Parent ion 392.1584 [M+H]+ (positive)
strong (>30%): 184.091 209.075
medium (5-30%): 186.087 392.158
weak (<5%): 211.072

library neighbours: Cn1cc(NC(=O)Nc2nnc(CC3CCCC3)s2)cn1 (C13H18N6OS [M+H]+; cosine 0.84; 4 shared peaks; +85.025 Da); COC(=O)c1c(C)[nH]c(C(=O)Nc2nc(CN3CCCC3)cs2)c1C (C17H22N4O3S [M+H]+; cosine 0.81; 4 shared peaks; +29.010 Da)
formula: C18H25N5OS2
precursor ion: C18H26N5OS2+
fragments: 209.075 C10H13N2OS+, 184.091 C8H14N3S+
smiles: CCC1CCc2nc(NC(=O)N3CCCN(c4nccs4)CC3)sc2C1
instrument: Bruker timsTOF Pro 2
collision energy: 20 eV
ccs: 190.8
